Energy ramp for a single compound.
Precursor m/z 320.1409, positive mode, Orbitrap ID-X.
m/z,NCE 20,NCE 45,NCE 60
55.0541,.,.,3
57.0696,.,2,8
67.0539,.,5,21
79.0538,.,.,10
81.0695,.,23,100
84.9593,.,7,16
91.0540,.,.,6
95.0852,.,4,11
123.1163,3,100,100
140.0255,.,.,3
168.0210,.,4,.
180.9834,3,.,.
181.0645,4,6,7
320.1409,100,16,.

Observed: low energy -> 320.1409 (C18H23ClNO2+) base peak; high energy -> 123.1163 (C9H15+) base peak.
Adduct: [M+H]+
Fragments: 123.1163 C9H15+; 95.0852 C7H11+; 81.0695 C6H9+; 67.0539 C5H7+
Formula: C18H22ClNO2
Smiles: Cc1c(Cl)cccc1NC(=O)C12CCC(C)(C(=O)C1)C2(C)C
